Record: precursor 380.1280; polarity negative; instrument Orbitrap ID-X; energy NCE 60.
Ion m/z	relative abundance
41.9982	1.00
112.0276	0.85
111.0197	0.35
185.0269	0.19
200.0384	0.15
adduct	[M-H]-
neutral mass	381.1358
formula	C17H23N3O5S
precursor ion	C17H22N3O5S-
diagnostic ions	41.9982 = cyanate
rdbe	8
smiles	COCc1ccccc1S(=O)(=O)N1CCC(C2(C)NC(=O)NC2=O)CC1
